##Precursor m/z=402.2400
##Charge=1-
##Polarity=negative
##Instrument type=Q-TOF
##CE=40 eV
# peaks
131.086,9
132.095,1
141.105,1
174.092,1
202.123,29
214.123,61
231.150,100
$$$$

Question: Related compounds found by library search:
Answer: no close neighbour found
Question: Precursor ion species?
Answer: [M+HCOO]-
Question: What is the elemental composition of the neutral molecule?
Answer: C21H31N3O2
Question: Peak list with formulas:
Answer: 231.150 C14H19N2O-, 214.123 C14H16NO-, 202.123 C13H16NO-, 131.086 C10H11-
Question: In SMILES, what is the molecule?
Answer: O=C(CCNC(=O)NC1CCCCC1)NCC1(c2ccccc2)CCC1
